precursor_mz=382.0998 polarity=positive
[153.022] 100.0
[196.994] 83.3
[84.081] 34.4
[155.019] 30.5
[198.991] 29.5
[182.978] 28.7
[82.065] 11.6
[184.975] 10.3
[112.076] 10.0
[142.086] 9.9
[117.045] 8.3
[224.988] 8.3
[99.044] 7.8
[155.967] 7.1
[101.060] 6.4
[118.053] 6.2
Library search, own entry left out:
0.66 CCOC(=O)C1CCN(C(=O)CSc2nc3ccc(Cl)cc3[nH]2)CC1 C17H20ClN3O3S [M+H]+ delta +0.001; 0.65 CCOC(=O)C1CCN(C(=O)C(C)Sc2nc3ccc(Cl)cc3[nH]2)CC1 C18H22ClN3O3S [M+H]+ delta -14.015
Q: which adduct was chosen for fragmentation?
[M+H]+
Deduce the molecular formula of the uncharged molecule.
C17H20ClN3O3S
Structure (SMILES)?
CCOC(=O)C1CCCN(C(=O)CSc2nc3cc(Cl)ccc3[nH]2)C1
MS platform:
Bruker timsTOF Pro 2
Energy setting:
60 eV
CCS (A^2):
191.8
